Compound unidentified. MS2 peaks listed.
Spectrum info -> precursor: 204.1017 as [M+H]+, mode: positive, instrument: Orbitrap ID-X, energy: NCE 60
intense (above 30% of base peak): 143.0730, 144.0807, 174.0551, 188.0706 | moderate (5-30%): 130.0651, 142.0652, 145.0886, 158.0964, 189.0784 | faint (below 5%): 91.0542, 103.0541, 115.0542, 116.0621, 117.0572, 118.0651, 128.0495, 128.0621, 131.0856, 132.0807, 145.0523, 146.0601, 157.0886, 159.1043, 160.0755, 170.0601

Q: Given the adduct [M+H]+, what is the neutral mass? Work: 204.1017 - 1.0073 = 203.0944 Da.
Candidates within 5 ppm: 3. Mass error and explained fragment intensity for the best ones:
C12H13NO2 -1.0 ppm, 100%
C7H14ClN5 +3.2 ppm, 0%
C5H13N7S -4.4 ppm, 0%
Anyone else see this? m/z 143.0730 fits C10H9N+ from C12H13NO2 but nothing from C7H14ClN5.
Top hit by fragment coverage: C12H13NO2 [-1.0 ppm, RDBE 7]
Candidate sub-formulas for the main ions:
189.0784 C11H11NO2+, loss of a methyl radical (CH3)
188.0706 C11H10NO2+, loss of CH4
174.0551 C10H8NO2+, loss of C2H6
158.0964 C11H12N+, loss of formic acid (or H2O + CO) (CH2O2)
145.0886 C10H11N+, loss of C2H3O2
144.0807 C10H10N+, loss of C2H4O2
143.0730 C10H9N+, loss of C2H5O2
142.0652 C10H8N+, loss of C2H6O2
130.0651 C9H8N+, loss of C3H6O2
ID: CC1=Nc2cccc(C(=O)O)c2C1(C)C  FORMULA: C12H13NO2
